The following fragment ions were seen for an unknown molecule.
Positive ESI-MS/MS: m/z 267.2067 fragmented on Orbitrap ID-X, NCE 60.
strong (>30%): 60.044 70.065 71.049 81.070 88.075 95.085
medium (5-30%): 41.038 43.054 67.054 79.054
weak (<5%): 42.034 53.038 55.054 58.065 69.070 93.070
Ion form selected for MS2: [M+H]+. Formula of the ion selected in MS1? C15H27N2O2+. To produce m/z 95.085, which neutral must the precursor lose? C8H16N2O2. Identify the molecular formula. C15H26N2O2. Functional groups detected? urea. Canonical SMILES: O=C(NC1CCOC1)NC1CCC2CCCCC2C1. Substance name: 1-(decahydronaphthalen-2-yl)-3-(oxolan-3-yl)urea.
